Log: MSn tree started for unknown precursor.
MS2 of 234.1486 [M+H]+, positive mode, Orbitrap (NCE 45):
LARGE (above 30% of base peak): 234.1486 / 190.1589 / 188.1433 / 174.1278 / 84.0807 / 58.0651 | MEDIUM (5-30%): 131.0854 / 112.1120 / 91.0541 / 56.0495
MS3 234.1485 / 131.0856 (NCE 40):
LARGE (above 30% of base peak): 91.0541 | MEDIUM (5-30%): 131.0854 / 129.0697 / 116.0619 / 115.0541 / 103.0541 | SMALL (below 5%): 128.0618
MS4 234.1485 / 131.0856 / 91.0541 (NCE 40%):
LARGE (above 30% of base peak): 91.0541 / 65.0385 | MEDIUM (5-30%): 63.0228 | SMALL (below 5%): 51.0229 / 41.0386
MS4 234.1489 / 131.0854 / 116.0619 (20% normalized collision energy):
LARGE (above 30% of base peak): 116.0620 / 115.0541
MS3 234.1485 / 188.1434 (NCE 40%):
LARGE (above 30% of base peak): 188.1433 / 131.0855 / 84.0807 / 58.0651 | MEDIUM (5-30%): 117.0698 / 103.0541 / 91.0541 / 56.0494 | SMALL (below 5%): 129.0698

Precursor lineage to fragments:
C14H20NO2+, minus C4H9NO2 gives C10H11+, minus C3H4 gives C7H7+
C14H20NO2+, minus C4H9NO2 gives C10H11+, minus CH3 gives C9H8+
C14H20NO2+, minus CH2O2 gives C13H18N+
formula: C14H19NO2
smiles: CCN1CCC(C(=O)O)(c2ccccc2)CC1
